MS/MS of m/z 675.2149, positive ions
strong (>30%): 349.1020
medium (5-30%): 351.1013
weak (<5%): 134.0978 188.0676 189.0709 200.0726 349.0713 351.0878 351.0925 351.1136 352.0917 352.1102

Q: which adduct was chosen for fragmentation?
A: [2M+Na]+
Q: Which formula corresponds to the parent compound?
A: C15H22N2O2S2
Q: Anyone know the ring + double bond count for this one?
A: 6
Q: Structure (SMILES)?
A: CCC(C)C(=O)N1CSCC1C(=O)N(C)Cc1cccs1
Q: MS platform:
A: Bruker timsTOF Pro 2
Q: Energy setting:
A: 60 eV
Q: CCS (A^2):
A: 246.3
